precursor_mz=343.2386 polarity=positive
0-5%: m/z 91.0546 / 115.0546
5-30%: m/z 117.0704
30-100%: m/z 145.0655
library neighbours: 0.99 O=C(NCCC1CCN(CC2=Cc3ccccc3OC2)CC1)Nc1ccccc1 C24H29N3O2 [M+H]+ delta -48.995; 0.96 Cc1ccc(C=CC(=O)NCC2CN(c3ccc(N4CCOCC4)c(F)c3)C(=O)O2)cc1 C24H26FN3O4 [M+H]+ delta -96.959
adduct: [M+H]+
candidate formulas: C18H31FN2O3 (-1.6 ppm), C21H30N2O2 (+1.7 ppm), C18H34ClF3 (+3.5 ppm), C20H35ClO2 (-3.6 ppm), C10H30N8O5 (-7.6 ppm); 21 CHNOPSFCl formulas within 10 ppm
formula: C21H30N2O2
groups: amide, tertiary amine, benzene ring, piperidine, morpholine
smiles: O=C(c1ccc2c(c1)CCC2)N1CCC(CCN2CCOCC2)CC1
instrument: Bruker timsTOF Pro 2
collision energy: 40 eV
ccs: 185.1
